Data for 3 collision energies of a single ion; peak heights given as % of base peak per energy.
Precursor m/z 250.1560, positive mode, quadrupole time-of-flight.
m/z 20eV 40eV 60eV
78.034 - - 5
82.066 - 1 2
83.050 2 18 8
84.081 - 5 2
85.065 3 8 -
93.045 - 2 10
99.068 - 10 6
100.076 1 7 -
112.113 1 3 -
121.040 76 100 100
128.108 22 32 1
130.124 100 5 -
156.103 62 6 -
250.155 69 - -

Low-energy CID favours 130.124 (C7H16NO+), whereas high-energy CID favours 121.040 (C6H5N2O+).
Name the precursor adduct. [M+H]+
Note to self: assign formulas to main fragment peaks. 156.103 C8H14NO2+; 130.124 C7H16NO+; 128.108 C7H14NO+; 121.040 C6H5N2O+; 99.068 C5H9NO+; 93.045 C5H5N2+; 83.050 C5H7O+
So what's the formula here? C13H19N3O2
Tentative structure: CCN(CC1CCCO1)C(=O)Nc1ccncc1
Identified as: 3-ethyl-3-[(oxolan-2-yl)methyl]-1-(pyridin-4-yl)urea
